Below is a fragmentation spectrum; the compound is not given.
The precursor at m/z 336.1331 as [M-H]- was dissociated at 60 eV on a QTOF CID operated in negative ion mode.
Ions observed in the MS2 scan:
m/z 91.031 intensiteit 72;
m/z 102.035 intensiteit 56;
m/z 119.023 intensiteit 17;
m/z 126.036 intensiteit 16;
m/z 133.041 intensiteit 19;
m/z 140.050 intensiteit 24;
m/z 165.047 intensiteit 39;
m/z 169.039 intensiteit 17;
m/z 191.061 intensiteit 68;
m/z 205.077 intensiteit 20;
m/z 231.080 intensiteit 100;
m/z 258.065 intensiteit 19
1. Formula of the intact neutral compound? C17H18F3N3O
2. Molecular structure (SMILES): CN1CC(C(=O)NC2(c3cccc(C#N)c3)CC2)C(C(F)(F)F)C1
